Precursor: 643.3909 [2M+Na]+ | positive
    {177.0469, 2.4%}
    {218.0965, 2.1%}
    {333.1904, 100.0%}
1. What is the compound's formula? C15H26N4O3
2. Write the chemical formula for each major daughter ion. 333.1904 C15H26N4NaO3+
3. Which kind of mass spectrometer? Bruker timsTOF Pro 2
4. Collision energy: 40 eV
5. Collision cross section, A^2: 251.2
